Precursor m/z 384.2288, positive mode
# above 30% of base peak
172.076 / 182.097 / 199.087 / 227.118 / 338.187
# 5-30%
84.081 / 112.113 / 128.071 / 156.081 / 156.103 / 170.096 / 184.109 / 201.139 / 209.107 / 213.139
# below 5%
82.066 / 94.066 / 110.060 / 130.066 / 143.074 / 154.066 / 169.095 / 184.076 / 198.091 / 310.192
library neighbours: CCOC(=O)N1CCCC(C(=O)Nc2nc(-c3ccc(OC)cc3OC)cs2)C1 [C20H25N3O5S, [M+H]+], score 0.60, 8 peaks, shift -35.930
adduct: [M+H]+
formula: C22H29N3O3
rdbe: 10
groups: amide, carbamate, benzene ring, indole, piperidine
smiles: CCOC(=O)N1CCCC(C(=O)N2CCC(c3c[nH]c4ccccc34)CC2)C1
instrument: Bruker timsTOF Pro 2
collision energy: 40 eV
ccs: 199.6
